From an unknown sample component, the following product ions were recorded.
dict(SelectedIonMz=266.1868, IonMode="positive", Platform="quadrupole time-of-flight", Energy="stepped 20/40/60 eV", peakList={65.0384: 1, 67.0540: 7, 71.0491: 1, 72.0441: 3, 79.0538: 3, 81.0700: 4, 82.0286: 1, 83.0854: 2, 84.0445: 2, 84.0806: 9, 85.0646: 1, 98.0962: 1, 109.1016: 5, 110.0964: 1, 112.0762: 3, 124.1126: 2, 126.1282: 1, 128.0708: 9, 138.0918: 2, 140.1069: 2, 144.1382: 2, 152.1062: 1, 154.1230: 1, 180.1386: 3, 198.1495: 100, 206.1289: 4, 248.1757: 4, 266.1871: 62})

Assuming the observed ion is [M+H]+, M is 266.1868 - 1.0073 = 265.1795 Da.
Candidates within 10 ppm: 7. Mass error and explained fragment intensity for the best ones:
C7H23N9S -0.7 ppm, 73%
C14H23N3O2 +1.9 ppm, 99%
C7H20FN9O +7.7 ppm, 29%
Assigning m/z 128.0708 as C6H10NO2+ works for C14H23N3O2; the same peak has no subformula in C7H23N9S.
Final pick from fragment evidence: C14H23N3O2, at +1.9 ppm, RDBE 5.
Peak-by-peak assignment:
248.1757 C14H22N3O+, loss of water (H2O)
198.1495 C11H20NO2+, loss of C3H4N2
128.0708 C6H10NO2+, loss of C8H14N2
109.1016 C8H13+, loss of C6H11N3O2
84.0806 C5H10N+, loss of C9H14N2O2; tetrahydropyridinium (piperidine type)
81.0700 C6H9+, loss of C8H15N3O2
67.0540 C5H7+, loss of C9H17N3O2
These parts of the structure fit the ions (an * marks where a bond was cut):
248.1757 *C(C)CC1CCCCN1C(=O)CCn1ccnc1
198.1495 *CCC(=O)N1CCCCC1CC(C)O
84.0806 *C1CCCCN1*
The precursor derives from 1-[2-(2-hydroxypropyl)piperidin-1-yl]-3-(1H-imidazol-1-yl)propan-1-one (C14H23N3O2), SMILES CC(O)CC1CCCCN1C(=O)CCn1ccnc1.
